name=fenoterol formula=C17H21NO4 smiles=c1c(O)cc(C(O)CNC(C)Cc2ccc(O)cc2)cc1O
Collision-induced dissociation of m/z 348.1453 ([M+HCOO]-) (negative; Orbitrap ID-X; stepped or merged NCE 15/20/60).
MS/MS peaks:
(69.0342,24) "C4H5O-"
(95.0498,41) "C6H7O-"
(97.0291,131)
(109.0291,28) "C6H5O2-"
(137.0240,86) "C7H5O3-"
(138.0318,23) "C7H6O3-"
(139.0396,43) "C7H7O3-"
(302.1384,1000) "C17H20NO4-"
